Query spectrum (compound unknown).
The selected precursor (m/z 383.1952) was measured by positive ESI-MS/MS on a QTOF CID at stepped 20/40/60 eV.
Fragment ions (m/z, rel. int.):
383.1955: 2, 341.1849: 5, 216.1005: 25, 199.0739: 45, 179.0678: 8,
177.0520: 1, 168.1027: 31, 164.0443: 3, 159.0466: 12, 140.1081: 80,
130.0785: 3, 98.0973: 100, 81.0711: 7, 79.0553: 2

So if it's [M+H]+, the molecule itself is 383.1952 - 1.0073 = 382.1879 Da.
Considering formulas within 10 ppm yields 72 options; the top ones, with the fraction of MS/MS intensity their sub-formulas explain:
C17H26F4N2O3 -0.1 ppm, 100%
C15H23FN8O3 +0.5 ppm, 100%
C15H31FN4O2S2 +1.8 ppm, 99%
C20H25F3N2O2 +2.9 ppm, 100%
Tied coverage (C20H25F3N2O2 / C17H26F4N2O3). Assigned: C20H25F3N2O2 | +2.9 ppm | RDBE 8
What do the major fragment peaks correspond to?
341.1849 C18H24F3N2O+, loss of ketene (C2H2O)
216.1005 C11H13F3N+, loss of C9H13NO2
199.0739 C11H10F3+, loss of C9H16N2O2
168.1027 C9H14NO2+, loss of C11H12F3N
140.1081 C8H14NO+, loss of C12H12F3NO
98.0973 C6H12N+, loss of C14H14F3NO2
81.0711 C6H9+, loss of C14H17F3N2O2
Fragment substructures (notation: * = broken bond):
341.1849 *NC(CC1CCC1)C(=O)NC1CC(c2ccc(C(F)(F)F)cc2)C1
216.1005 *NC1CC(c2ccc(C(F)(F)F)cc2)C1
199.0739 *C1CC(c2ccc(C(F)(F)F)cc2)C1
168.1027 *C(=O)C(CC1CCC1)NC(C)=O
Hence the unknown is CC(=O)NC(CC1CCC1)C(=O)NC1CC(c2ccc(C(F)(F)F)cc2)C1, corresponding to C20H25F3N2O2.
